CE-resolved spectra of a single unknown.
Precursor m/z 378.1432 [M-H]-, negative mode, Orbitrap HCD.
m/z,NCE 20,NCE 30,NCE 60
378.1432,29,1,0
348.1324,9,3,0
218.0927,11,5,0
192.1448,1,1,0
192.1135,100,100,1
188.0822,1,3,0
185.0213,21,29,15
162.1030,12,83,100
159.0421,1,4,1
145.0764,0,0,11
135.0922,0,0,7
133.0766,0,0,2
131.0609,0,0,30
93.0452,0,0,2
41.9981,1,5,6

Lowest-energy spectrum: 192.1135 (C10H14N3O-) on top. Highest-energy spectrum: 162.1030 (C9H12N3-) on top.
1. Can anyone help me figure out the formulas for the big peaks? 218.0927 C11H12N3O2-; 192.1135 C10H14N3O-; 162.1030 C9H12N3-; 145.0764 C9H9N2-; 131.0609 C8H7N2-
2. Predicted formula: C19H20F3N3O2
3. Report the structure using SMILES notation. O=C(Cc1ccc(C(F)(F)F)cc1)N1CCc2[nH]cnc2C12CCOCC2
